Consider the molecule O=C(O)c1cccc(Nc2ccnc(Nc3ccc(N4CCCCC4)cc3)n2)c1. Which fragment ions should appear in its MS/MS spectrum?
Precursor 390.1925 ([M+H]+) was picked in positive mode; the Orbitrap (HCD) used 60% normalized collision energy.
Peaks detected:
STRONG (>30%) at m/z 160.1120 [C11H14N+]; 175.1230 [C11H15N2+]; 176.1308 [C11H16N2+]; 189.0657; 305.1030 [C17H13N4O2+].
MEDIUM (5-30%) at m/z 161.1198 [C11H15N+]; 316.1189 [C18H14N5O+]; 320.1140 [C17H14N5O2+]; 321.1214 [C17H15N5O2+]; 327.1601 [C21H19N4+]; 346.1293 [C19H16N5O2+]; 372.1811 [C22H22N5O+].
